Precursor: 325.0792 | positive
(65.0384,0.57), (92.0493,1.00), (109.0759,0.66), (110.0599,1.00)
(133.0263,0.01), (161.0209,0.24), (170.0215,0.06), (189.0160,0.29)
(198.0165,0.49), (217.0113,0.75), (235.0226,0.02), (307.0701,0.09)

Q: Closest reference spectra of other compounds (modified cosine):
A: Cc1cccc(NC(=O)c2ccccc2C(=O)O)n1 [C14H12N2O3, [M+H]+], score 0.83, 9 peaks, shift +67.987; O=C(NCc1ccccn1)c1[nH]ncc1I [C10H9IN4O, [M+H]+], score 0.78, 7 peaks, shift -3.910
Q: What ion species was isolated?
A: [M+H]+
Q: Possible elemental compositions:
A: C14H22Cl2O2S (+0.5 ppm), C15H11F3N2O3 (-0.8 ppm), C19H14FO2P (+1.2 ppm), C18H10F2N2O2 (+2.7 ppm), C8H17ClF3N4O2P (-3.2 ppm); 46 CHNOPSFCl formulas within 5 ppm
Q: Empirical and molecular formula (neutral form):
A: C15H11F3N2O3
Q: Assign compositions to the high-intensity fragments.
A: 217.0113 C9H4F3O3+, 198.0165 C9H3F3NO+, 189.0160 C8H4F3O2+, 109.0759 C6H9N2+, 92.0493 C6H6N+
Q: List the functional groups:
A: carboxylic acid, amide, benzene ring, pyridine, trifluoromethyl
Q: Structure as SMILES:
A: FC(F)(F)c1ccc(C(=O)Nc2cccc(C)n2)c(C(=O)O)c1
Q: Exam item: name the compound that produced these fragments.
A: 2-((6-Methylpyridin-2-yl)carbamoyl)-5-(trifluoromethyl)benzoic acid
Q: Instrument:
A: Orbitrap ID-X
Q: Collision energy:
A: NCE 60
